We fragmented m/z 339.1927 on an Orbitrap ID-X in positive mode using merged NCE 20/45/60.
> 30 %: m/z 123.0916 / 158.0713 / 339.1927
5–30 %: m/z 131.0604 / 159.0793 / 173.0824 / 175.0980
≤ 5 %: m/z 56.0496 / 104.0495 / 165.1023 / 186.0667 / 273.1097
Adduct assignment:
[M+H]+
Proposed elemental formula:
C18H22N6O
Inferred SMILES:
Cc1nn(C)c(C)c1CCC(=O)NCc1ccc(-n2ccnc2)nc1
